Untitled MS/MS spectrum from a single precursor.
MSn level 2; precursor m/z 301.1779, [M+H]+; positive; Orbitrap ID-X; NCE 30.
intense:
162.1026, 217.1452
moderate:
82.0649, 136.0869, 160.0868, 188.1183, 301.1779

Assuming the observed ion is [M+H]+, M is 301.1779 - 1.0073 = 300.1706 Da.
Got 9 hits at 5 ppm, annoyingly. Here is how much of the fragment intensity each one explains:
C12H21FN6O2 -1.3 ppm, 69%
C7H22ClFN10 +1.6 ppm, 52%
C15H20N6O +2.5 ppm, 100%
C13H25N4O2P -3.0 ppm, 69%
C14H25ClN4O -3.5 ppm, 17%
C15H20N6O was retained as the molecular formula: +2.5 ppm, RDBE 9, best fragment agreement.
Reading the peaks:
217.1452 C12H17N4+, loss of C3H4N2O
188.1183 C11H14N3+, loss of C4H7N3O
162.1026 C9H12N3+, loss of C6H9N3O
136.0869 C7H10N3+, loss of C8H11N3O
82.0649 C5H8N+, loss of C10H13N5O
Likely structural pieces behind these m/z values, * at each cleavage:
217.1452 *CN1CCN(c2ccc(C3CC3)nn2)CC1
188.1183 *CCN(CC*)c1ccc(C2CC2)nn1
136.0869 *N(*)c1ccc(C2CC2)nn1
ID: Cc1nc(CN2CCN(c3ccc(C4CC4)nn3)CC2)no1  FORMULA: C15H20N6O
